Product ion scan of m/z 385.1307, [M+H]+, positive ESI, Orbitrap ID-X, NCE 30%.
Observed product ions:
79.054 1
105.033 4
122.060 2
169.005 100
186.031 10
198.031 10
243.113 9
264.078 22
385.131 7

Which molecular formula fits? C21H21ClN2O3. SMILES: COc1cc(Cl)ccc1C(=O)N1CC2CC(NC(=O)c3ccccc3)C1C2.
